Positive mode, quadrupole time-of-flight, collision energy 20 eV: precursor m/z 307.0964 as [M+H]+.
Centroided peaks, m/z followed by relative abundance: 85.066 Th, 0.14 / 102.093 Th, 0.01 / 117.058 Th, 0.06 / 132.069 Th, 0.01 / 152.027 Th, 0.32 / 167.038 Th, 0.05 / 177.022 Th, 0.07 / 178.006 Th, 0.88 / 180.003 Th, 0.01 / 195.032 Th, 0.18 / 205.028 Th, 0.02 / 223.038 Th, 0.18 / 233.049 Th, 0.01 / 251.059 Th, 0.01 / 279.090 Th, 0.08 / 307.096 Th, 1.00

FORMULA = C14H15ClN4O2
SMILES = CC1(NC(=O)c2cn(-c3ccccc3Cl)nn2)CCOC1
NAME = 1-(2-chlorophenyl)-N-(3-methyloxolan-3-yl)-1H-1,2,3-triazole-4-carboxamide
